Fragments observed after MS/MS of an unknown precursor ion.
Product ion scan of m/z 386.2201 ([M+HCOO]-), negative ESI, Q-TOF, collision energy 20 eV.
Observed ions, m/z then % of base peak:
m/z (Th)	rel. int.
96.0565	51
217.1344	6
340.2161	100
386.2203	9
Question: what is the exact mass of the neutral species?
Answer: 341.2216
Question: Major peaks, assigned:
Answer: 340.2161 C19H26N5O-; 217.1344 C13H17N2O-; 96.0565 C4H6N3-
Question: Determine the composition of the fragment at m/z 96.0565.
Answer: C4H6N3-
Question: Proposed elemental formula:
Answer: C19H27N5O
Question: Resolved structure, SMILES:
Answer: CCc1nncn1CCNC(=O)NC(C)c1ccc2c(c1)CCCC2
